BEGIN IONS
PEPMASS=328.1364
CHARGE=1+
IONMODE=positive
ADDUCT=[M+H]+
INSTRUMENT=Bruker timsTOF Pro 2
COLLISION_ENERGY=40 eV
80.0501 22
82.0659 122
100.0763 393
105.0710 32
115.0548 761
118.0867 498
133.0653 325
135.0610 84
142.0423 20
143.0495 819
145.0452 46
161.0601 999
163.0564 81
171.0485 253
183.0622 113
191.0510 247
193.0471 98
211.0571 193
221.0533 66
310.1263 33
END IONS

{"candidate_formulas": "C16H19F2NO4 (+2.8 ppm), C12H18FN7OS (+4.2 ppm), C10H22ClN5O5 (-5.6 ppm); 46 CHNOPSFCl formulas within 10 ppm", "formula": "C16H19F2NO4", "fragments": "161.0601 C10H9O2+; 143.0495 C10H7O+; 115.0548 C9H7+", "groups": "amide, alcohol, benzene ring, pyrrolidine", "smiles": "O=C(C1CC1c1ccc(OC(F)F)cc1)N1CC(O)CC1CO"}
